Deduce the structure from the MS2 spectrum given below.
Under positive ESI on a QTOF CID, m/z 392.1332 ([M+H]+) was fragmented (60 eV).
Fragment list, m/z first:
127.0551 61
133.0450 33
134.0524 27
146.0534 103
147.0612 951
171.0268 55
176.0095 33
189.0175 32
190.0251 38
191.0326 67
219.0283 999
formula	C20H22FNO4S
smiles	Cc1sc(C(=O)N(CCC(=O)O)C2CCOCC2)cc1-c1ccc(F)cc1
